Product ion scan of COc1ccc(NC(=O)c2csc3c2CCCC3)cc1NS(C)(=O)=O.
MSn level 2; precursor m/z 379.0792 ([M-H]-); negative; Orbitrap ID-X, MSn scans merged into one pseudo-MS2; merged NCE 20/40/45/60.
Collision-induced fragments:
strong, > 30 %	285.070 [C15H13N2O2S-] / 286.078 [C15H14N2O2S-] / 379.079 [C17H19N2O4S2-]
medium, 5–30 %	41.998 [CNO-] / 94.030 / 121.041 / 122.049 / 149.036 / 242.064 [C14H12NOS-] / 252.090
weak, ≤ 5 %	119.025 / 137.043 [C8H9S-] / 230.064 [C13H12NOS-] / 240.049 [C14H10NOS-] / 243.072 / 251.083 / 253.098 / 257.039 [C13H9N2O2S-] / 284.075 [C16H14NO2S-] / 364.056 [C16H16N2O4S2-]
